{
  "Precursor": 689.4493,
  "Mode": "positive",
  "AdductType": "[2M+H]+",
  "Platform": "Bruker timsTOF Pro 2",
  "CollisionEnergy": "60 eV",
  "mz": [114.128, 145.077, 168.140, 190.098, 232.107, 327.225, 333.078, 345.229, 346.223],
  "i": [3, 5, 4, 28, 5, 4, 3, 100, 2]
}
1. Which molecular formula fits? C19H28N4O2
2. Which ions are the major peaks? 345.229 C19H29N4O2+; 232.107 C12H14N3O2+; 190.098 C10H12N3O+
3. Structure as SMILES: Cc1nc2c(c(C)c1CCC(=O)N1CCCCC(C)C1)c(=O)[nH]n2C
